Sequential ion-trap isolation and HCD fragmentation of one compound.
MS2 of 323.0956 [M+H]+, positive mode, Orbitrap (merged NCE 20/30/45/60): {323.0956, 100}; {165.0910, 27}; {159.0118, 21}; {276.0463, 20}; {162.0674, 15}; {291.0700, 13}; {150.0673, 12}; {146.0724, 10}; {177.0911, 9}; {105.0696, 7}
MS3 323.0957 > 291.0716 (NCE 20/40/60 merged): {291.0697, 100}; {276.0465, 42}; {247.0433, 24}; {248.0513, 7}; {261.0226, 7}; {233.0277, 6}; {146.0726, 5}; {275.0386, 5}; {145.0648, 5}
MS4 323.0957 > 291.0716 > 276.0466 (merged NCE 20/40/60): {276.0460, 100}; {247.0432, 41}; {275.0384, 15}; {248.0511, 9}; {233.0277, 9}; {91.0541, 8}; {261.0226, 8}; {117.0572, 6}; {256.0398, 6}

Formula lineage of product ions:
C16H17ClFN2O2+ -(CH4O)-> C15H13ClFN2O+ -(CH3)-> C14H10ClFN2O+
formula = C16H16ClFN2O2
smiles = O(C)c1cc2c(cc1OC)CN(c1ncc(Cl)cc1F)CC2
